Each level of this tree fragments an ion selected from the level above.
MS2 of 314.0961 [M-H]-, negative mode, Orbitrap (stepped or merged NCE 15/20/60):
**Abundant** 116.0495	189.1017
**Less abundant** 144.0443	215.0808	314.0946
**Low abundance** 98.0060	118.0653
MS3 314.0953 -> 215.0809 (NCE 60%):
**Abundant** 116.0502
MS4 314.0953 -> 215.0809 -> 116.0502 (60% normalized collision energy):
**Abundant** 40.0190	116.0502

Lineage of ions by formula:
C16H16N3O2S- -(C4H5NS)-> C12H11N2O2- -(C4H5NO2)-> C8H6N-
Best-fit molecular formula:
C16H17N3O2S
Structure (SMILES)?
CCNC(=O)C1Cc2ccccc2N1C(=O)Nc1cccs1
